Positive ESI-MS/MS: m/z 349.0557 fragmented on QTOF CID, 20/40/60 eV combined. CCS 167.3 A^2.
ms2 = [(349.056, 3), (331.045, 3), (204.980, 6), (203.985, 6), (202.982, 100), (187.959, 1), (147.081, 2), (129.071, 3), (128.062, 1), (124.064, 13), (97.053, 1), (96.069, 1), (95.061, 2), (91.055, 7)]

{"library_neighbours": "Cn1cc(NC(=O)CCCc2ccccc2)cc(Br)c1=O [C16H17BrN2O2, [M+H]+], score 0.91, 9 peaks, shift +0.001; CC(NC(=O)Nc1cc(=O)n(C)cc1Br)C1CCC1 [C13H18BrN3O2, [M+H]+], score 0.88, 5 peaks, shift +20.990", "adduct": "[M+H]+", "formula": "C16H17BrN2O2", "diagnostic_ions": "91.055 = benzyl/tropylium", "groups": "amide; benzene ring; pyridine; aryl bromide", "smiles": "Cn1cc(Br)c(=O)c(NC(=O)CCCc2ccccc2)c1"}
